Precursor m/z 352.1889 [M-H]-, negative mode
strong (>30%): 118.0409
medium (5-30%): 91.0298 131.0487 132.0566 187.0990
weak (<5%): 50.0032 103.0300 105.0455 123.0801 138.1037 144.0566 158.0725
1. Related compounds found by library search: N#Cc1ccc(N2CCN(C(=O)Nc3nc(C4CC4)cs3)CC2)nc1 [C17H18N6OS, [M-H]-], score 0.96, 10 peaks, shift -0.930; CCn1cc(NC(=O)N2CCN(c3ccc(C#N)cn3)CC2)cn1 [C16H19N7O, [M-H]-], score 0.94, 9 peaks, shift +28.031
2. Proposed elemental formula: C18H23N7O
3. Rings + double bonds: 11
4. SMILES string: CCCc1cc(NC(=O)N2CCN(c3ccc(C#N)cn3)CC2)n(C)n1
5. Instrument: Orbitrap ID-X
6. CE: 60% (normalized)
